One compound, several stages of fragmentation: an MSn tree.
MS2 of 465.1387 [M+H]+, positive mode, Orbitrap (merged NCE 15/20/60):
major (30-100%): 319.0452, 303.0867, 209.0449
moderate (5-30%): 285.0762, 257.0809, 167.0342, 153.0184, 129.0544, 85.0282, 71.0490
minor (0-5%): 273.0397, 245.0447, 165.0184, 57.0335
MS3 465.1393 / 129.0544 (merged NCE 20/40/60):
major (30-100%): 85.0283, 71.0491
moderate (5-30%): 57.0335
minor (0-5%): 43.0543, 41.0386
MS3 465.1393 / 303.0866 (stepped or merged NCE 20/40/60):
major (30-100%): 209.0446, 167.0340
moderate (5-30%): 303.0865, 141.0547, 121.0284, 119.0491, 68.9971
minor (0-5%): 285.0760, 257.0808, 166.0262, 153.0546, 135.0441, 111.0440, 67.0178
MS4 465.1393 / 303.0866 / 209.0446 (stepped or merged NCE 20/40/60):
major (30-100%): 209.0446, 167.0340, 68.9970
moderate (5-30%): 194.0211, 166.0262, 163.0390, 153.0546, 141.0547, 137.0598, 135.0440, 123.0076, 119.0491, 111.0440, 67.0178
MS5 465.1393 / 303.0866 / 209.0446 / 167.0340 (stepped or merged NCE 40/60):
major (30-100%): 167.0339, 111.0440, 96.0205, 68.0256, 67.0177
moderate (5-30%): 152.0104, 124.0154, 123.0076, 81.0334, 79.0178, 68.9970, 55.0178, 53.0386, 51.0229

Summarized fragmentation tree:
C22H25O11+, minus C16H16O8 gives C6H9O3+
C22H25O11+, minus C6H10O5 gives C16H15O6+, minus C6H6O gives C10H9O5+, minus C2H2O gives C8H7O4+
1. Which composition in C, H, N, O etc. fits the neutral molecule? C22H24O11
2. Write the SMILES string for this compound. COc1cc(O)c2c(=O)cc(C3(O)C=CC(OC4OC(CO)C(O)C(O)C4O)C=C3)oc2c1
